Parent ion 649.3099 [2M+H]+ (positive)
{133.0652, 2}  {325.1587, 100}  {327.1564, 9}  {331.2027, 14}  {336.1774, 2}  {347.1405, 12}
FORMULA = C16H24N2O3S
SMILES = Cc1ccc(C(=O)N2CCCCC2CNS(C)(=O)=O)c(C)c1
INSTRUMENT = Bruker timsTOF Pro 2
COLLISION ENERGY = 20 eV
CCS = 244.7
